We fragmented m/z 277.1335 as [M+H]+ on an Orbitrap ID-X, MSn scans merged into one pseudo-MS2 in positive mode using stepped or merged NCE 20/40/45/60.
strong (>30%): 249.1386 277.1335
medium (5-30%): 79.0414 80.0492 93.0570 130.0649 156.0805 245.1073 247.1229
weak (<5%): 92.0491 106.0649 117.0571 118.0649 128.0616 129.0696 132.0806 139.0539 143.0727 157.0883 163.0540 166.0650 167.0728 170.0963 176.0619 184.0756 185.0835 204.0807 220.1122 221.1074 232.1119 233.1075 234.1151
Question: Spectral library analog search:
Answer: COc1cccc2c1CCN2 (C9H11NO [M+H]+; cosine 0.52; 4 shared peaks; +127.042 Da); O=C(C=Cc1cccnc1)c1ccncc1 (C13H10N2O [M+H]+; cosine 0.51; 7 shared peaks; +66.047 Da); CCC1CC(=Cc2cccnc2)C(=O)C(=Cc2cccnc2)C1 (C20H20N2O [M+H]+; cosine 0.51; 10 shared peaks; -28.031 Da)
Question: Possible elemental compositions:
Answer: C18H16N2O (-0.1 ppm), C10H18ClFN6 (-1.2 ppm), C6H19F2N6O2P (-4.7 ppm); 9 CHNOPSFCl formulas within 5 ppm
Question: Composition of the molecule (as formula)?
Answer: C18H16N2O
Question: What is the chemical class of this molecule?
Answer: Pyridines and derivatives
Question: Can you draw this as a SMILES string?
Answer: O=C1C(=Cc2ccncc2)CCCC1=Cc1ccncc1
Question: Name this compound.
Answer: SC66
